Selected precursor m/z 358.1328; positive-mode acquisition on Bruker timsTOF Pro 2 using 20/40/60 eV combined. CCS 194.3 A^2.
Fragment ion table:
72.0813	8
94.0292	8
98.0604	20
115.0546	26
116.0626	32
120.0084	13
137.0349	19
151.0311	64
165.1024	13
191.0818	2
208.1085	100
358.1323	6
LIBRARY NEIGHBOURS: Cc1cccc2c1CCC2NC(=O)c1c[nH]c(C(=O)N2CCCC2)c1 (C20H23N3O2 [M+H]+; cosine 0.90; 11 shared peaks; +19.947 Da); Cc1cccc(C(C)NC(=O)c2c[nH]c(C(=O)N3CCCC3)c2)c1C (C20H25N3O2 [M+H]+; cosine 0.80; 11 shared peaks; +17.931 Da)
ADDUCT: [M+H]+
CANDIDATE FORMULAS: C19H20ClN3O2 (+3.1 ppm), C8H19F4N5O6 (-4.5 ppm), C14H18ClF2N7 (-7.0 ppm), C13H19N5O7 (-8.2 ppm), C13H25ClFN3O3S (-9.5 ppm); 73 CHNOPSFCl formulas within 10 ppm
FORMULA: C19H20ClN3O2
FRAGMENTS: 208.1085 C10H14N3O2+, 151.0311 C9H8Cl+, 116.0626 C9H8+
SMILES: O=C(NC1CCc2c(Cl)cccc21)c1c[nH]c(C(=O)N2CCCC2)c1
